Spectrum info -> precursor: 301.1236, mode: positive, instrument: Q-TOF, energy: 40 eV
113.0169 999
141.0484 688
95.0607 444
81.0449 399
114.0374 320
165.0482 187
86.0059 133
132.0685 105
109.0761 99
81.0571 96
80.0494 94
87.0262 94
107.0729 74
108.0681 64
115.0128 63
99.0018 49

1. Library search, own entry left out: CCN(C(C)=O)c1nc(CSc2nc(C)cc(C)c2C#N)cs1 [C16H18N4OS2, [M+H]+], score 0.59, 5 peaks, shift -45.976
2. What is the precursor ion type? [M+H]+
3. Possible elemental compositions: C18H17FO3 (+0.5 ppm), C14H16N6S (+2.0 ppm), C13H26ClFS2 (+4.9 ppm); 40 CHNOPSFCl formulas within 10 ppm
4. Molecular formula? C14H16N6S
5. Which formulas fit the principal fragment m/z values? 141.0484 C6H9N2S+; 109.0761 C6H9N2+; 95.0607 C5H7N2+; 81.0449 C4H5N2+; 80.0494 C5H6N+
6. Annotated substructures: thioether, benzene ring, pyrazole
7. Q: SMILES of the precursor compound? Cc1ccc(-n2nnnc2SCCCc2cn[nH]c2)cc1
